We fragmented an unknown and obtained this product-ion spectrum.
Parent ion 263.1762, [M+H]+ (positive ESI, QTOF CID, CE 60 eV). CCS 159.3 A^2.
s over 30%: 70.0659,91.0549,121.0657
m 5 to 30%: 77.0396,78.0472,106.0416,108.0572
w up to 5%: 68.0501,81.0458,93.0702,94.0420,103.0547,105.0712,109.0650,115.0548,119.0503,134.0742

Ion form [M+H]+; neutral M computed as 263.1762 - 1.0073 = 262.1689.
Searched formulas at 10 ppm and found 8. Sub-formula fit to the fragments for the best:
C8H22N8S +0.4 ppm, 31%
C15H22N2O2 +3.0 ppm, 100%
C10H23ClN6 +6.3 ppm, 62%
C8H19FN8O +8.9 ppm, 38%
Best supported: C15H22N2O2, mass error +3.0 ppm, RDBE 6.
Sub-formulas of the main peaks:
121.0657 C8H9O+, loss of C7H14N2O
108.0572 C7H8O+, loss of C8H15N2O
106.0416 C7H6O+, loss of C8H17N2O
91.0549 C7H7+, loss of C8H16N2O2; benzyl/tropylium
78.0472 C6H6+, loss of C9H17N2O2
77.0396 C6H5+, loss of C9H18N2O2; phenyl
70.0659 C4H8N+, loss of C11H15NO2; pyrrolinium (proline/pyrrolidine immonium)
Substructure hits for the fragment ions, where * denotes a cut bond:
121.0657 *Cc1cccc(OC)c1
108.0572 *c1cccc(OC)c1
106.0416 *c1cccc(OC)c1
91.0549 *Cc1cccc(*)c1
The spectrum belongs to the C15H22N2O2 compound COc1cccc(CC(C)NC(=O)C2CCCN2)c1.
